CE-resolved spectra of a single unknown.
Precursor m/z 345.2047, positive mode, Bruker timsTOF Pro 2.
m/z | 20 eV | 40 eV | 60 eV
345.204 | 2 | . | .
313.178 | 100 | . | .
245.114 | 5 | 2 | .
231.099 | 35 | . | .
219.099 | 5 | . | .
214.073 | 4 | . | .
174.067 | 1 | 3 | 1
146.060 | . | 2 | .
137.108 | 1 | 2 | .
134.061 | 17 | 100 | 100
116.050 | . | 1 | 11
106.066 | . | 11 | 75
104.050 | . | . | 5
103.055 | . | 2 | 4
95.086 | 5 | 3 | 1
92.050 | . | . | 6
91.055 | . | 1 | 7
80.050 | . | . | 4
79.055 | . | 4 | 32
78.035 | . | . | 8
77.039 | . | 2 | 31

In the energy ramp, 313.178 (C16H21N6O+) starts as the base peak and 134.061 (C8H8NO+) ends as it.
Adduct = [M+H]+
Fragments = 313.178 C16H21N6O+; 231.099 C10H11N6O+; 134.061 C8H8NO+; 116.050 C8H6N+; 106.066 C7H8N+; 79.055 C6H7+; 77.039 C6H5+
Formula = C17H24N6O2
Smiles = COC1(C)CCCN(c2nnnn2Cc2cccc(C(N)=O)c2)CC1
